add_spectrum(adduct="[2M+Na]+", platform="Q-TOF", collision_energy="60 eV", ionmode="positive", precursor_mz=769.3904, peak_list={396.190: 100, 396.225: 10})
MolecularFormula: C20H27N3O4
Peak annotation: 396.190 C20H27N3NaO4+
